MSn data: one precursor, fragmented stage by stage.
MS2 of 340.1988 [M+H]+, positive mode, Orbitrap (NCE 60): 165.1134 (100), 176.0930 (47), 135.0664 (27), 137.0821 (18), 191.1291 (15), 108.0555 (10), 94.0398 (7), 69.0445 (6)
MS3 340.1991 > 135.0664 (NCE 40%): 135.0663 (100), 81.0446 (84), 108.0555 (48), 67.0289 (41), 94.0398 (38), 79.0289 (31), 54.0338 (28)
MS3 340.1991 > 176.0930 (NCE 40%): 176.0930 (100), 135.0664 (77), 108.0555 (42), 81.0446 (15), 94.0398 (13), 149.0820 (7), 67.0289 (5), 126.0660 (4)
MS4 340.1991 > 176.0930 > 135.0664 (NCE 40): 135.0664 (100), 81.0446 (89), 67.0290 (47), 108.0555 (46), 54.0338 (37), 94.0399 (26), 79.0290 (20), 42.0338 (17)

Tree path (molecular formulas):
C16H22N9+ -(C10H15N5)-> C6H7N4+
C16H22N9+ -(C8H12N4)-> C8H10N5+ -(C2H3N)-> C6H7N4+
{"formula": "C16H21N9", "smiles": "CCNc1ccnc(N2CCN(c3nccn4c(C)nnc34)CC2)n1", "name": "N-ethyl-2-(4-{3-methyl-[1,2,4]triazolo[4,3-a]pyrazin-8-yl}piperazin-1-yl)pyrimidin-4-amine"}
